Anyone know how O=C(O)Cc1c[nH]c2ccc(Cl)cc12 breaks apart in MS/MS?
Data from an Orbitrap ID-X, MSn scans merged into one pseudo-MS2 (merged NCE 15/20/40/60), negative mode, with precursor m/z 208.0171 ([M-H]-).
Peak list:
128.050 74 C9H6N-
162.011 343 C9H5ClN-
164.027 999 C9H7ClN-
208.016 61 C10H7ClNO2-
